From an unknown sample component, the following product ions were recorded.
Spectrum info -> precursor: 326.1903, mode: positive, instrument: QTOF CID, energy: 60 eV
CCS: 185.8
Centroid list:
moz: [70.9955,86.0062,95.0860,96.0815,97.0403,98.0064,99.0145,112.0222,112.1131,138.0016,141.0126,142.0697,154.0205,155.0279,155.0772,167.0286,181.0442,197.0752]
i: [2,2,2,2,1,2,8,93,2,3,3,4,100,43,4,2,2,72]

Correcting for [M+H]+, the parent compound comes out at 326.1903 - 1.0073 = 325.1830 Da.
26 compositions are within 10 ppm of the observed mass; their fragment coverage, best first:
C16H27N3O2S +1.9 ppm, 88%
C9H24FN9OS +6.7 ppm, 76%
C15H29ClFNO3 +3.1 ppm, 62%
Best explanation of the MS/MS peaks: C16H27N3O2S (+1.9 ppm, RDBE 5).
Main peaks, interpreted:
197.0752 C9H13N2OS+, loss of C7H15NO
155.0772 C8H13NS+, loss of C8H15N2O2
155.0279 C6H7N2OS+, loss of C10H21NO
154.0205 C6H6N2OS+, loss of C10H22NO
142.0697 C7H12NS+, loss of C9H16N2O2
138.0016 C6H4NOS+, loss of C10H24N2O
112.0222 C5H6NS+, loss of C11H22N2O2
99.0145 C4H5NS+, loss of C12H23N2O2
These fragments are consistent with 4-(hydroxymethyl)-4-methyl-N-{[2-(2-methylpropyl)-1,3-thiazol-5-yl]methyl}piperidine-1-carboxamide, C16H27N3O2S (CC(C)Cc1ncc(CNC(=O)N2CCC(C)(CO)CC2)s1).
